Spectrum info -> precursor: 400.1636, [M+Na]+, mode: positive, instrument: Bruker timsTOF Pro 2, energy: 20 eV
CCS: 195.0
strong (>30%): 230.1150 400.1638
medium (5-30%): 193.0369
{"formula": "C22H23N3O3", "smiles": "COc1ccc(C2CCCN2C(=O)Nc2cccc3cccnc23)cc1OC"}
